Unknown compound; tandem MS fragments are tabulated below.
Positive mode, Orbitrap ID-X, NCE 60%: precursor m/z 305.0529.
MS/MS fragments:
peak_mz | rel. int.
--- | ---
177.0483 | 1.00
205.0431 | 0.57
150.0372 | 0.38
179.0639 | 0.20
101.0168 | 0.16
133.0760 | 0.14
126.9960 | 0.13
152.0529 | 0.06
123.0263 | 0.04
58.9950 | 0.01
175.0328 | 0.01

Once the [M+H]+ adduct is accounted for, M = 305.0529 - 1.0073 = 304.0456 Da.
Entry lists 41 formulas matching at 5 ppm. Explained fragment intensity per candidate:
C13H12N4OS2 +1.2 ppm, 100%
C10H13FN4O2S2 -2.5 ppm, 100%
C11H17N2O2PS2 -4.2 ppm, 100%
Coverage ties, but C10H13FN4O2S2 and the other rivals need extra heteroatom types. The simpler C13H12N4OS2 is right (+1.2 ppm; RDBE 10).
Formulas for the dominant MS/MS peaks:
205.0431 C10H9N2OS+, loss of C3H4N2S
179.0639 C9H11N2S+, loss of C4H2N2OS
177.0483 C9H9N2S+, loss of C4H4N2OS
126.9960 C4H3N2OS+, loss of C9H10N2S
101.0168 C3H5N2S+, loss of C10H8N2OS
The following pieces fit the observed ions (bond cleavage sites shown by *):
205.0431 *C(=O)c1sc2nc(C)cc(C)c2c1N
179.0639 *c1sc2nc(C)cc(C)c2c1N
177.0483 *c1sc2nc(C)cc(C)c2c1N
126.9960 *C(=O)Nc1nccs1
Best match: Cc1cc(C)c2c(N)c(C(=O)Nc3nccs3)sc2n1 [C13H12N4OS2]
Isomers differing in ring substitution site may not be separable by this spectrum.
